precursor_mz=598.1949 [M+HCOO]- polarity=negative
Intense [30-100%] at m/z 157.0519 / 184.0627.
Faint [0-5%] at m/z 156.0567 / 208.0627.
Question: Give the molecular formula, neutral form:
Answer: C26H23F4N9O
Question: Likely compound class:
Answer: Pyridinecarboxylic acids and derivatives
Question: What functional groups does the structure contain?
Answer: amide; tertiary amine; nitrile; pyridine; piperidine; pyrazole; pyrimidine
Question: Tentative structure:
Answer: C(=O)(c1ccnc(C(F)(F)F)c1F)N1CCC(N2CC(CC#N)(n3cc(-c4ncnc5[nH]ccc45)cn3)C2)CC1
Question: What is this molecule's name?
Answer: Itacitinib
Question: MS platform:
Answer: Orbitrap ID-X
Question: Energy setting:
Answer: NCE 60
